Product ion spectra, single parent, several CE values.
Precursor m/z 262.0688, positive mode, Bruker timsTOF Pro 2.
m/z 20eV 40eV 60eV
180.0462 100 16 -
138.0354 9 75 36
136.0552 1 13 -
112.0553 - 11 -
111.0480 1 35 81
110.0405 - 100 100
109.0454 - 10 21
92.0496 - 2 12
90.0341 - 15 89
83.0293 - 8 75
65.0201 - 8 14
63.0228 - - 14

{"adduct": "[M+H]+", "formula": "C11H10F3NO3", "smiles": "CC(=O)Nc1cc(C(=O)OCC(F)F)ccc1F"}
